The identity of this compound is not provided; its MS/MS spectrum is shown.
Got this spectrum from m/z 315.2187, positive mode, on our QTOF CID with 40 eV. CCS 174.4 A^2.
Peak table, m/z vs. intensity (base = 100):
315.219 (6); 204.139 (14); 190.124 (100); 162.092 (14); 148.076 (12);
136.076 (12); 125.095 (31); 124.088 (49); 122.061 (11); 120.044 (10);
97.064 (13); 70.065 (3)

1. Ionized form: [M+H]+
2. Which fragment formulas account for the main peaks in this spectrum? 204.139 C13H18NO+, 190.124 C12H16NO+, 162.092 C10H12NO+, 148.076 C9H10NO+, 136.076 C8H10NO+, 124.088 C6H10N3+, 122.061 C7H8NO+, 120.044 C7H6NO+
3. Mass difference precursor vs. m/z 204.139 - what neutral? C5H9N3
4. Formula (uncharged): C18H26N4O
5. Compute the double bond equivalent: 8
6. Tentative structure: CCn1c(C)nnc1COc1ccccc1N1CCCC(C)C1
